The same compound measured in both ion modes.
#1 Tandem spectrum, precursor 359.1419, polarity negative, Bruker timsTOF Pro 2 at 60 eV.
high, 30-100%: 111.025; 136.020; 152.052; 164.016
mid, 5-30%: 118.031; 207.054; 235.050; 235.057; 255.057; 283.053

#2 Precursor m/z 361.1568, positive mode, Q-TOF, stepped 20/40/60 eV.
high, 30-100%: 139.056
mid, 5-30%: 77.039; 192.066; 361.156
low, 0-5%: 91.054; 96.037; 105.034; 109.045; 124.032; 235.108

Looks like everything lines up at 360.1492 from 359.1419 as [M-H]-; 360.1495 from 361.1568 as [M+H]+ neutral.
formula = C19H21FN2O4
fragments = from the [M+H]+ precursor, 139.056 C8H8FO+; 105.034 C7H5O+; 77.039 C6H5+
smiles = CCOC(=O)Nc1cccc(C(=O)N(C)Cc2ccc(OC)c(F)c2)c1
